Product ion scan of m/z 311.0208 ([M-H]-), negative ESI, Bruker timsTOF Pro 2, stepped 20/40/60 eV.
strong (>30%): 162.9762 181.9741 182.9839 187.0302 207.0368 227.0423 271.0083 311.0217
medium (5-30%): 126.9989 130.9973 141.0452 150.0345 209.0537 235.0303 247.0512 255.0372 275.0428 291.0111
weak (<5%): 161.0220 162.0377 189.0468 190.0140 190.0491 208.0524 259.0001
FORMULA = C14H8ClF3N2O
SMILES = N#Cc1ccc(Cn2cc(C(F)(F)F)cc(Cl)c2=O)cc1
NAME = 4-{[3-chloro-2-oxo-5-(trifluoromethyl)-1,2-dihydropyridin-1-yl]methyl}benzonitrile
